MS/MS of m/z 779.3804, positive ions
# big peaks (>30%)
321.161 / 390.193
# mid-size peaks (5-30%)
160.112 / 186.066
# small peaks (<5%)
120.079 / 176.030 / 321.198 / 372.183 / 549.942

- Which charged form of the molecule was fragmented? [2M+H]+
- Neutral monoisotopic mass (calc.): 389.1852
- Molecular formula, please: C22H23N5O2
- Give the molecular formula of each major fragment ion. 390.193 C22H24N5O2+, 321.161 C20H21N2O2+, 186.066 C10H8N3O+, 160.112 C11H14N+
- Propose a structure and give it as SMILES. Cc1ccc(N2CCCC(NC(=O)c3ccccc3Cn3cncn3)C2=O)cc1
- Instrument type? Bruker timsTOF Pro 2
- Collision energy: stepped 20/40/60 eV
- Collision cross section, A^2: 259.6
